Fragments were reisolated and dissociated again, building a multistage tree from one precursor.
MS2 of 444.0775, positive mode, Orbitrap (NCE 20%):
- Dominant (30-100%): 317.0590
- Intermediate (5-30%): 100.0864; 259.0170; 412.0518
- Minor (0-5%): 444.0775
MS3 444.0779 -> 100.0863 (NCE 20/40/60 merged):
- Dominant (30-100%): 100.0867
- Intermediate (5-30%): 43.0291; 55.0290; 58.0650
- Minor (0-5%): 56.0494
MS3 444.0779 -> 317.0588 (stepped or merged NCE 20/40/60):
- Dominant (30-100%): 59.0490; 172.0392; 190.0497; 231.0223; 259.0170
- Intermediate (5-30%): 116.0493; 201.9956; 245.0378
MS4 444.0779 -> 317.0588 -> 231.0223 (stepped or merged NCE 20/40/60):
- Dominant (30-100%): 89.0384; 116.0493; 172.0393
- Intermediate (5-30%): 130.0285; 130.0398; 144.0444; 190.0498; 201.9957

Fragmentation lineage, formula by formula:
C21H19ClN3O4S+ -(C6H6ClN)-> C15H13N2O4S+ -(C4H6O2)-> C11H7N2O2S+
Adduct: [M+H]+
Formula: C21H18ClN3O4S
Smiles: COCCn1c(SCC(=O)Nc2ccccc2Cl)nc2c(oc3ccccc32)c1=O
